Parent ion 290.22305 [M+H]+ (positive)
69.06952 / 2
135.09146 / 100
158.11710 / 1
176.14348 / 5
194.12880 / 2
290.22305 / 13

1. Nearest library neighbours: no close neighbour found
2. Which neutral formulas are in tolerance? C17H27N3O (+1.2 ppm), C14H28FN3O2 (-2.7 ppm), C15H32NO2P (-4.5 ppm)
3. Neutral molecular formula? C17H27N3O
4. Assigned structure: Cn1ncc2c1CCCC2NC(=O)C1CCCC(C)(C)C1
5. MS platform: Orbitrap ID-X
6. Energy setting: NCE 30%
